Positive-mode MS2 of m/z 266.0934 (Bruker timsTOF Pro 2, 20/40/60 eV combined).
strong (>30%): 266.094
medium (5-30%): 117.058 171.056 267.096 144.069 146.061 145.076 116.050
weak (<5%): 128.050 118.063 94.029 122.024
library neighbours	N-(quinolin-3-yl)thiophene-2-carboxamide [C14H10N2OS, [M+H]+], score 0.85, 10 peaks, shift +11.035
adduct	[M+H]+
formula	C15H11N3O2
precursor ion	C15H12N3O2+
fragments	171.056 C10H7N2O+, 145.076 C9H9N2+, 144.069 C9H8N2+
smiles	C(=O)(Nc1cnc2ccccc2c1)c1cc[nH]c(=O)c1
